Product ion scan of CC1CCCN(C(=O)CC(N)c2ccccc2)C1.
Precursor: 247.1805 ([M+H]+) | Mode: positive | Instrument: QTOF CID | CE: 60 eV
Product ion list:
S (> 30 %) | 106.0656 [C7H8N+], 103.0547 [C8H7+], 98.0969 [C6H12N+], 84.0810 [C5H10N+], 79.0548 [C6H7+], 77.0389 [C6H5+]
M (5–30 %) | 100.1118 [C6H14N+], 83.0857 [C6H11+]
